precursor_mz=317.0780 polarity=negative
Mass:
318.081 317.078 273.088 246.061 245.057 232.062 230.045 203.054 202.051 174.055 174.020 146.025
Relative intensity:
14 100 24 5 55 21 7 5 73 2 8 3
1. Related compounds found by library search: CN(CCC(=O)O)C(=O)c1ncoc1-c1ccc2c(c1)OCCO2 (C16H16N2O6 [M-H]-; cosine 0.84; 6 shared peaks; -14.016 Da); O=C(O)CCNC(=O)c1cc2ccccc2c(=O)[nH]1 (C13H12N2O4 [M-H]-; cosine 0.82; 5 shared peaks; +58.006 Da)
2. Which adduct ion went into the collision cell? [M-H]-
3. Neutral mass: 318.0852
4. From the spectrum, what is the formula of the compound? C15H14N2O6
5. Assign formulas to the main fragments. 273.088 C14H13N2O4-; 245.057 C12H9N2O4-; 232.062 C12H10NO4-; 202.051 C11H8NO3-; 174.020 C9H4NO3-
6. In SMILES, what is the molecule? c12cc(-c3ocnc3C(=O)NC(C)C(=O)O)ccc1OCCO2
7. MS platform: Bruker timsTOF Pro 2
8. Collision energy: 20 eV
9. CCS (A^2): 174.9
